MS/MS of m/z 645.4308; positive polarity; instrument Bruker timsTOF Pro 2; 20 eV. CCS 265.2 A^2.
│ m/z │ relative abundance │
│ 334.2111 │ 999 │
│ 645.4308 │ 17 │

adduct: [2M+Na]+
neutral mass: 311.2209
formula: C16H29N3O3
